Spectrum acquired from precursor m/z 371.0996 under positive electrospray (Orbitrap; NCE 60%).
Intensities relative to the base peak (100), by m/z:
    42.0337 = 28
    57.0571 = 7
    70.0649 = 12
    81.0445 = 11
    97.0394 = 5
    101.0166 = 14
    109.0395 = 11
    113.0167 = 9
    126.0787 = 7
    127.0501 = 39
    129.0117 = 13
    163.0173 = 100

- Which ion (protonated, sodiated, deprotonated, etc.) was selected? [M+H]+
- What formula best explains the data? C12H17F3N4O4S
- Structural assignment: Cn1cnc(S(=O)(=O)N2CCCN(C(=O)OCC(F)(F)F)CC2)c1
